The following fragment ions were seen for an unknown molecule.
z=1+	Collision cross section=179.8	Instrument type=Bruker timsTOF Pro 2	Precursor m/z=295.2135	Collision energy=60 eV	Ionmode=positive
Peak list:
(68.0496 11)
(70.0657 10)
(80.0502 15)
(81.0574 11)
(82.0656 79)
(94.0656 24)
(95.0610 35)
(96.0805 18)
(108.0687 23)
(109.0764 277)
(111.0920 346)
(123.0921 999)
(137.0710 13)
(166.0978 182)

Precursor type [M+H]+; M(neutral) = 295.2135 - 1.0073 = 294.2062 Da.
Accurate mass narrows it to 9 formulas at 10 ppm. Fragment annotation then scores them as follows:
C8H26N10S -0.1 ppm, 22%
C15H26N4O2 +2.2 ppm, 98%
C10H27ClN8 +5.1 ppm, 1%
C8H23FN10O +7.4 ppm, 24%
Best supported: C15H26N4O2, mass error +2.2 ppm, RDBE 5.
Consistent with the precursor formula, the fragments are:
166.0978 C8H12N3O+, loss of C7H15NO
123.0921 C7H11N2+, loss of C8H16N2O2
111.0920 C6H11N2+, loss of C9H16N2O2
109.0764 C6H9N2+, loss of C9H18N2O2
82.0656 C5H8N+, loss of C10H19N3O2
The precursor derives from 2-propyl-N-[(1,3,5-trimethyl-1H-pyrazol-4-yl)methyl]morpholine-4-carboxamide (C15H26N4O2), SMILES CCCC1CN(C(=O)NCc2c(C)nn(C)c2C)CCO1.
